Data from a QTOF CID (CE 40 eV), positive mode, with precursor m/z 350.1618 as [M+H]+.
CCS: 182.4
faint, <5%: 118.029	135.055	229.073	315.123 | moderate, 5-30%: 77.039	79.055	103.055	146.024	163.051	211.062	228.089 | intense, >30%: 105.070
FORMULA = C19H19N5O2
SMILES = NC(=O)Nc1cccc(C(=O)Nc2ccnn2CCc2ccccc2)c1
